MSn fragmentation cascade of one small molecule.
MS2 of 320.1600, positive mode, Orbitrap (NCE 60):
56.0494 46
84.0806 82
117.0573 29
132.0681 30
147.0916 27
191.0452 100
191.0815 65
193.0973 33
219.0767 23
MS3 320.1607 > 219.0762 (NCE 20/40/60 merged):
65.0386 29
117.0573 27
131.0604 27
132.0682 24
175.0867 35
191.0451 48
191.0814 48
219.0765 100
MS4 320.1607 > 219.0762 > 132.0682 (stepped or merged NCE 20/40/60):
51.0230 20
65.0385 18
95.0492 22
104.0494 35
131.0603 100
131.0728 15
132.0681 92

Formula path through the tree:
C16H22N3O4+ -(C5H11NO)-> C11H11N2O3+ -(C3H3O3)-> C8H8N2+
adduct	[M+H]+
formula	C16H21N3O4
smiles	COC(=O)c1cnc2c(c1)CCCN2C(=O)N1CCCC(O)C1
